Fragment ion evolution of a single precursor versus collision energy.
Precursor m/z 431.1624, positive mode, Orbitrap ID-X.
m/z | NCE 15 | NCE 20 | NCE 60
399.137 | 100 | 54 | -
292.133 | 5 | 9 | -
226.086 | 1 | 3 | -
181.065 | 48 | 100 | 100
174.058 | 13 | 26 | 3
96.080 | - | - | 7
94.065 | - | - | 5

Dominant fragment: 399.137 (C21H23N2O4S+) at low energy, 181.065 (C13H9O+) at high energy.
Which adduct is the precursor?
[M+H]+
Best-fit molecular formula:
C22H26N2O5S
Structure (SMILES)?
COC1(CNC(=O)C2c3ccccc3Oc3ccccc32)CCN(S(C)(=O)=O)CC1
